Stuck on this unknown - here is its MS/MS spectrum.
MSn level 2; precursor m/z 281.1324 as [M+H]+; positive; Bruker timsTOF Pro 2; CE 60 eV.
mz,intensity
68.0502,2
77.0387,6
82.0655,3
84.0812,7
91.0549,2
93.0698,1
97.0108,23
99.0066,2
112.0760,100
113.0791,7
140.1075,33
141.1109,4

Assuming [M+H]+, subtracting the adduct gives 281.1324 - 1.0073 = 280.1251 Da for the neutral.
23 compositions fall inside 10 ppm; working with C14H20N2O2S (+2.1 ppm; RDBE 6).
Working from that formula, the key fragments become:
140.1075 C8H14NO+, loss of C6H7NOS
112.0760 C6H10NO+, loss of C8H11NOS
97.0108 C5H5S+, loss of C9H16N2O2
84.0812 C5H10N+, loss of C9H11NO2S
77.0387 C6H5+, loss of C8H16N2O2S
Annotated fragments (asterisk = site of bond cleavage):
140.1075 *C1(N2CCOCC2)CCC1
112.0760 *CNC(=O)C1(*)CCC1
97.0108 *Cc1cccs1
Structure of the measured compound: 1-(morpholin-4-yl)-N-[(thiophen-2-yl)methyl]cyclobutane-1-carboxamide, C14H20N2O2S, O=C(NCc1cccs1)C1(N2CCOCC2)CCC1.
